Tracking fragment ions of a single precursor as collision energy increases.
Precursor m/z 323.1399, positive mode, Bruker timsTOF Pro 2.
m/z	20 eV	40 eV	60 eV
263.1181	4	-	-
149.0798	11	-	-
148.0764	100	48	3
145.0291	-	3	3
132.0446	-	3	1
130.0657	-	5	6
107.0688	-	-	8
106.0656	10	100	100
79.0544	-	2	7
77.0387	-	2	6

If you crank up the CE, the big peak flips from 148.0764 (C9H10NO+) to 106.0656 (C7H8N+).
Q: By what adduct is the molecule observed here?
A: [M+H]+
Q: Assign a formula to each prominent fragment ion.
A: 148.0764 C9H10NO+, 106.0656 C7H8N+
Q: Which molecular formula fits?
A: C19H18N2O3
Q: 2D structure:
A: CC(=O)Nc1ccccc1CN(C)C(=O)c1cc2ccccc2o1
Q: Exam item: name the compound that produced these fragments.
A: N-[(2-acetamidophenyl)methyl]-N-methyl-1-benzofuran-2-carboxamide
